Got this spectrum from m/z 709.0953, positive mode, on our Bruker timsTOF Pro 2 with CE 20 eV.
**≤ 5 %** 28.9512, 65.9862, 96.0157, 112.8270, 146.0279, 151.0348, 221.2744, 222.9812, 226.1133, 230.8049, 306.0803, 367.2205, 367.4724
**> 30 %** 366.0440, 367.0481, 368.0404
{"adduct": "[2M+Na]+", "neutral_mass": "343.0524", "formula": "C17H11ClFN3O2", "rdbe": "13", "groups": "amide; benzene ring; aryl fluoride; aryl chloride", "name": "5-chloro-2-fluoro-N-[3-(pyridazin-3-yloxy)phenyl]benzamide", "smiles": "O=C(Nc1cccc(Oc2cccnn2)c1)c1cc(Cl)ccc1F"}
